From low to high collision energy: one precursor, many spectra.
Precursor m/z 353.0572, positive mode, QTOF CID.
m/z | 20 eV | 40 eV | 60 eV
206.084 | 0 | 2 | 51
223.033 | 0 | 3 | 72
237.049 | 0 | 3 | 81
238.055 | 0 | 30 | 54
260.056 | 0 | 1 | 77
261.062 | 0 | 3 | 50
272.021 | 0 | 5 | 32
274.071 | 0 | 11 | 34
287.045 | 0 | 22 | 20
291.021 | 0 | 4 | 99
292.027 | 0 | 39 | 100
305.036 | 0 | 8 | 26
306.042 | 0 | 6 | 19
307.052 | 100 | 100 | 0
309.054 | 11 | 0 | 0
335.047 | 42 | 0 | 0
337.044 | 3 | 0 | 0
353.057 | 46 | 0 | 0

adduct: [M+H]+
formula: C16H11F3N2O2S
smiles: Cc1ccc(-c2cc(C(F)(F)F)c(C#N)c(SCC(=O)O)n2)cc1
